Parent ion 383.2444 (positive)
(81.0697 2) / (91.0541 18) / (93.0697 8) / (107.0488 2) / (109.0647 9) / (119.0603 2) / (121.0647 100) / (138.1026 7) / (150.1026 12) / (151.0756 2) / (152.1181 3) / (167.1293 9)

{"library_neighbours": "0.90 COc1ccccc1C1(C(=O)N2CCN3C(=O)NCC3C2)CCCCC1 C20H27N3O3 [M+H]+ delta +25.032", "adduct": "[M+H]+", "neutral_mass": "382.2369", "formula": "C22H30N4O2", "groups": "amide; methoxy; benzene ring", "smiles": "COc1ccccc1C1(C(=O)NCc2nnc3n2CCCCC3)CCCCC1", "instrument": "Orbitrap ID-X", "collision_energy": "60% (normalized)"}
